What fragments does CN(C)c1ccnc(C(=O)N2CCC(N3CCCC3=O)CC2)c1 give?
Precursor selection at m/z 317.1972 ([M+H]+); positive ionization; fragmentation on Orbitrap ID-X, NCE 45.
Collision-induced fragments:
Abundant [> 30 %]: 139.0866 | Less abundant [5–30 %]: 317.1973,232.1447,178.0977,167.0816 | Low abundance [≤ 5 %]: 124.0757,152.1070
